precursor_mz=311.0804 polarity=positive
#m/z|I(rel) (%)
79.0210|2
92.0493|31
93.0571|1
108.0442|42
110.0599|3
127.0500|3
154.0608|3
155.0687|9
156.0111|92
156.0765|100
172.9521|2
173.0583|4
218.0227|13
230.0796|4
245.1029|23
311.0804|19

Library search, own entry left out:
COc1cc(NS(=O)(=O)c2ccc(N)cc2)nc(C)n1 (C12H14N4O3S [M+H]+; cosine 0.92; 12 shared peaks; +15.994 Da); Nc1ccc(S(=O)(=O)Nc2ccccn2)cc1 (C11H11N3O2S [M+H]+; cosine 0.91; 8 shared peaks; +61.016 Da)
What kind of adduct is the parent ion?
[M+H]+
Candidate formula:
C12H14N4O4S
Main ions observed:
218.0227 C6H8N3O4S+; 156.0765 C6H10N3O2+; 156.0111 C6H6NO2S+; 155.0687 C6H9N3O2+; 92.0493 C6H6N+
Predicted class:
Benzenoids > Benzene and substituted derivatives > Benzenesulfonamides
Structure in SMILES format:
COc1cc(NS(=O)(=O)c2ccc(N)cc2)nc(OC)n1
Putative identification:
sulfadimethoxine
Instrument:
Orbitrap ID-X
Which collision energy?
30% (normalized)
